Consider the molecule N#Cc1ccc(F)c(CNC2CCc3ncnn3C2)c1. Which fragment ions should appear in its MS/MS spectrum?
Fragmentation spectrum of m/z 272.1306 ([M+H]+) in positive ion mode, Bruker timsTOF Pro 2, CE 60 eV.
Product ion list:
big peaks: 107.029; 134.040 | mid-size peaks: 96.056 | small peaks: 78.034; 83.029; 108.025; 120.056; 122.072
Ion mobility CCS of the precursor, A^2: 157.8
